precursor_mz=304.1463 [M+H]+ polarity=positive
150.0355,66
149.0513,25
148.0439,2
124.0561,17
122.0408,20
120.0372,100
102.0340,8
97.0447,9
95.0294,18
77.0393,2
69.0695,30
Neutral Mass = 303.1383
Formula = C16H18FN3O2
Smiles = Cc1nc(C(NC(=O)C2CCCC2)c2ccccc2F)no1
Instrument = Bruker timsTOF Pro 2
Collision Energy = 60 eV
Ccs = 169.3
